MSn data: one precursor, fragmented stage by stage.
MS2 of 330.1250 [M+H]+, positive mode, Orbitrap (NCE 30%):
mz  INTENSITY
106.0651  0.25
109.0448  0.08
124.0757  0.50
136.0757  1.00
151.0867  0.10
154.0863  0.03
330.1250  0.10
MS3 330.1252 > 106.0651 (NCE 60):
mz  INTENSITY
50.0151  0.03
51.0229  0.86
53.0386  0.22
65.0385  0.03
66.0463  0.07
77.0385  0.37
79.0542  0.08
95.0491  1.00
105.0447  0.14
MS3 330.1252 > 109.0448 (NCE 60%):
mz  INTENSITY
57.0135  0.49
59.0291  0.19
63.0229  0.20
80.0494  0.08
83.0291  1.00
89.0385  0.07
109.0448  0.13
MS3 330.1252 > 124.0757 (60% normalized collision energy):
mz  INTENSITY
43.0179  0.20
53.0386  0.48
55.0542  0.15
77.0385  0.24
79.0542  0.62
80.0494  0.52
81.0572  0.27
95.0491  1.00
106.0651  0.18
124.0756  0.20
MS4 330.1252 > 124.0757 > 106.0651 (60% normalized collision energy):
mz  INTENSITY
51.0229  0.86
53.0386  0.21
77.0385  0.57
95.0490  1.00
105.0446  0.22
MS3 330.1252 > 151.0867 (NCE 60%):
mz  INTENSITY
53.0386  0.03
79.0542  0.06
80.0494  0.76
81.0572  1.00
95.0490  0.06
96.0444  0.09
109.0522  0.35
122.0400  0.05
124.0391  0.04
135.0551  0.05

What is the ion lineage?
C17H17FN3O3+ -(C10H9FN2O3)-> C7H8N+
C17H17FN3O3+ -(C10H11N3O3)-> C7H6F+
C17H17FN3O3+ -(C10H7FN2O2)-> C7H10NO+ -(H2O)-> C7H8N+
{"formula": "C17H16FN3O3", "smiles": "c1(OC)ccc(C)nc1Cn1c(Cc2ccc(F)cc2)noc1=O"}
